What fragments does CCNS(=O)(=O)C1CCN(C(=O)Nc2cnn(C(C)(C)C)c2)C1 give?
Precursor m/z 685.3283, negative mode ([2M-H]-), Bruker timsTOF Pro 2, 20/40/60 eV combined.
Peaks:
108.0126	6	C2H6NO2S-
177.0704	97	C6H13N2O2S-
179.0656	8
342.1606	100	C14H24N5O3S-
Collision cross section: 253.4
